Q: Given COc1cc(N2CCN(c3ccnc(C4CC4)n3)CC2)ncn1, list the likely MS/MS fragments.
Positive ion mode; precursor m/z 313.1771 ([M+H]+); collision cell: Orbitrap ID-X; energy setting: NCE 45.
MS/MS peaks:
95.0602 : 3 | 109.0757 : 6 | 111.0550 : 5 C5H7N2O+ | 137.0706 : 21 C7H9N2O+ | 141.0695 : 2 | 152.0815 : 13 C7H10N3O+ | 162.1024 : 28 C9H12N3+ | 178.0973 : 100 C9H12N3O+ | 188.1180 : 5 C11H14N3+ | 225.1021 : 2 | 313.1772 : 14 C16H21N6O+
